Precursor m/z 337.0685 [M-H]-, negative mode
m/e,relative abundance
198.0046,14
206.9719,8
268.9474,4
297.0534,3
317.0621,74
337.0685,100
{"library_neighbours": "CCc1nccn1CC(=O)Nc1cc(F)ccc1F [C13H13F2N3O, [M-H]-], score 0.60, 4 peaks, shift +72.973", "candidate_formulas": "C12H14ClF3N4O2 (+0.1 ppm), C11H22F3O2PS2 (+2.0 ppm), C16H11FN6S (+2.3 ppm), C13H19ClO8 (-3.2 ppm); 54 CHNOPSFCl formulas within 5 ppm", "formula": "C12H14ClF3N4O2", "fragments": "317.0621 C12H12ClF2N4O2-, 198.0046 C5H4ClF3N3-", "smiles": "O=C(CC1CCCC(=O)N1)Nc1nn(CC(F)(F)F)cc1Cl", "instrument": "Orbitrap ID-X", "collision_energy": "20% (normalized)"}
